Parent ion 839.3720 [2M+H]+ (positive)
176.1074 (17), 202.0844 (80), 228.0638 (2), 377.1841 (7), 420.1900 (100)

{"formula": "C22H24F3N3O2", "smiles": "CC(C)C(=O)Nc1cccc(CNC(=O)N2CCc3cccc(C(F)(F)F)c3C2)c1", "instrument": "Bruker timsTOF Pro 2", "collision_energy": "stepped 20/40/60 eV", "ccs": "274.5"}
